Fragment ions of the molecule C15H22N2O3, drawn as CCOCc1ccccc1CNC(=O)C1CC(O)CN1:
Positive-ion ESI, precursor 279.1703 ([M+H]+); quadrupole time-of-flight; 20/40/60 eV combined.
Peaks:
strong (>30%): 68.0497 [C4H6N+] 86.0603 [C4H8NO+] 120.0812 [C8H10N+] 170.0969 [C12H12N+] 233.1288 [C13H17N2O2+]
medium (5-30%): 93.0701 [C7H9+] 105.0702 [C8H9+] 187.1238 [C12H15N2+]
Ion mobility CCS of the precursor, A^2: 165.0
